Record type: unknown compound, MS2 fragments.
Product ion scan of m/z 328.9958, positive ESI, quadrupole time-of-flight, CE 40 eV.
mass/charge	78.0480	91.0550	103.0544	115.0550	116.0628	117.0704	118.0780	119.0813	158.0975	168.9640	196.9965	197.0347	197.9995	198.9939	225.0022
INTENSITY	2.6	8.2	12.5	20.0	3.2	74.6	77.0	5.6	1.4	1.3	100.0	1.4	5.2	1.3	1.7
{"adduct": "[M+H]+", "neutral_mass": "327.9881", "precursor_ion": "C12H14BrN2O2S+", "formula": "C12H13BrN2O2S", "rdbe": "7", "groups": "benzene ring, pyrazole, aryl bromide", "smiles": "Cc1cc(C)c(S(=O)(=O)n2cccn2)c(C)c1Br", "name": "1-(3-bromo-2,4,6-trimethylbenzenesulfonyl)-1H-pyrazole"}
